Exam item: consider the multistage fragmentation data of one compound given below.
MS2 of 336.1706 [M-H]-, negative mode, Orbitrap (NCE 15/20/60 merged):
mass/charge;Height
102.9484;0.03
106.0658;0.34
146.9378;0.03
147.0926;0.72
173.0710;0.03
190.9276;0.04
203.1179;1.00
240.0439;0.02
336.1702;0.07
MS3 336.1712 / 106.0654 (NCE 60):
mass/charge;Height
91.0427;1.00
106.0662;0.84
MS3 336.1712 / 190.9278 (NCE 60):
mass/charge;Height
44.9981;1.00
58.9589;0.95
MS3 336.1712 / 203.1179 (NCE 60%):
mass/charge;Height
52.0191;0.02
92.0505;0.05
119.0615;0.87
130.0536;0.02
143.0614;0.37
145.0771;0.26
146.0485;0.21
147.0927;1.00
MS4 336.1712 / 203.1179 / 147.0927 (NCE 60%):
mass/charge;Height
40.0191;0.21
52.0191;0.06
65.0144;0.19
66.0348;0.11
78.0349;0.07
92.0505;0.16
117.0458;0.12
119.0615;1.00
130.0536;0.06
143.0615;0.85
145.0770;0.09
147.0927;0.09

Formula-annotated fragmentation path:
C20H22N3O2-, minus C13H14N2O2 gives C7H8N-
C20H22N3O2-, minus C8H7NO gives C12H15N2O-, minus C3H4O gives C9H11N2-
Q: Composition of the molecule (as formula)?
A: C20H23N3O2
Q: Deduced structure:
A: CCC(=O)N1CCCc2ccc(NC(=O)Nc3cccc(C)c3)cc21
